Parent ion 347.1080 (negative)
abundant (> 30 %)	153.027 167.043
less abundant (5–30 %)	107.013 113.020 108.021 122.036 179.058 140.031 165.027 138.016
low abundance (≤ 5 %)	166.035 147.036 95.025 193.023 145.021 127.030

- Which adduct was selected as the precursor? [M-H]-
- Identify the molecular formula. C15H14F2N6O2
- Product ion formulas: 167.043 C8H5F2N2-; 153.027 C7H3F2N2-; 108.021 C4H2N3O-
- What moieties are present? amide; benzene ring; imidazole; pyrazole; aryl fluoride
- Structure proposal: CNC(=O)Cn1cc(NC(=O)Cn2cnc3cc(F)c(F)cc32)cn1
- Instrument: Bruker timsTOF Pro 2
- Energy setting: 40 eV
- CCS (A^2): 183.0
